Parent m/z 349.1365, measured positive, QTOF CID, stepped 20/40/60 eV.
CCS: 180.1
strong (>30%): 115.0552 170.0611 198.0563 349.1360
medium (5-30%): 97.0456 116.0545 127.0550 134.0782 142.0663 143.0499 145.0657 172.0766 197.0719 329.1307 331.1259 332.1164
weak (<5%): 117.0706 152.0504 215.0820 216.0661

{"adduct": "[M+H]+", "fragments": "331.1259 C18H17F2N2O2+, 329.1307 C18H18FN2O3+, 197.0719 C9H10FN2O2+, 145.0657 C7H10FO2+, 143.0499 C7H8FO2+, 142.0663 C7H9FNO+, 134.0782 C6H10F2N+, 115.0552 C6H8FO+", "neutral_losses": "H2O (water) to 331.1259; FH (hydrogen fluoride) to 329.1307", "formula": "C18H18F2N2O3", "rdbe": "10", "smiles": "O=C(NC1CCCC(F)(F)C1O)c1noc2c1CCc1ccccc1-2"}
